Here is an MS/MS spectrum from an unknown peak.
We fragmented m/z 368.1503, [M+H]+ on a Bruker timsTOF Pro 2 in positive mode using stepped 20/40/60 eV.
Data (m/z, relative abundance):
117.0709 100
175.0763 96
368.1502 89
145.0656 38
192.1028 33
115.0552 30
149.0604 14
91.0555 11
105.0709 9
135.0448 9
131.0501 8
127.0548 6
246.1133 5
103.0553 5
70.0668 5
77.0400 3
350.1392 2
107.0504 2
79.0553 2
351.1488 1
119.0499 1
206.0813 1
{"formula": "C21H21NO5", "smiles": "C1CCN(C(=O)CCc2ccc(C(=O)O)cc2)C1c1ccc2c(c1)OCO2"}
